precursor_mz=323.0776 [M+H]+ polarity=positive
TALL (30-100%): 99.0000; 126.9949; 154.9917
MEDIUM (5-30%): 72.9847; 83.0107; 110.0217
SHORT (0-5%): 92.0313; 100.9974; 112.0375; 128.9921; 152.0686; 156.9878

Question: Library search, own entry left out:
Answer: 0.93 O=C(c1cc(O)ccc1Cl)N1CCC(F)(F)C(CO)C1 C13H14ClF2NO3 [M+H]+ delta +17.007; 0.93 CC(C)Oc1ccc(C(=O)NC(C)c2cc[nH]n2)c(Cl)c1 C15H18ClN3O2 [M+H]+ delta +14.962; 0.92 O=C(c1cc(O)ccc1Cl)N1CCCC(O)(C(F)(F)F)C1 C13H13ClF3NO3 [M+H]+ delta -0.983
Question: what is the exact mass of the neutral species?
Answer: 322.0696
Question: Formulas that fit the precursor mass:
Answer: C9H15F4N2O4P (-0.7 ppm), C13H14ClF3N2O2 (+2.3 ppm), C19H9F3N2 (-4.5 ppm), C9H21ClFN2O3PS (+6.3 ppm), C9H19FO9S (-9.5 ppm); 83 CHNOPSFCl formulas within 10 ppm
Question: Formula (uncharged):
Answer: C13H14ClF3N2O2
Question: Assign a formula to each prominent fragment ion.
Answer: 126.9949 C6H4ClO+, 110.0217 C3H3F3N+, 83.0107 C2H2F3+
Question: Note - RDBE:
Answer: 6
Question: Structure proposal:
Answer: O=C(NC1CCN(CC(F)(F)F)C1)c1cc(O)ccc1Cl
Question: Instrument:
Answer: Bruker timsTOF Pro 2
Question: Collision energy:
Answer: 60 eV
Question: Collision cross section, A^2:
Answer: 167.9
